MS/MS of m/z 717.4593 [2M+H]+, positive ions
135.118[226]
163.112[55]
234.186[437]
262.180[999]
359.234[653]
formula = C21H30N2O3
fragments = 359.234 C21H31N2O3+, 262.180 C16H24NO2+, 234.186 C15H24NO+
smiles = CC(C)C(NC(=O)C12CC3CC(CC(C3)C1)C2)C(=O)NCc1ccoc1
instrument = Bruker timsTOF Pro 2
collision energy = stepped 20/40/60 eV
ccs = 268.0
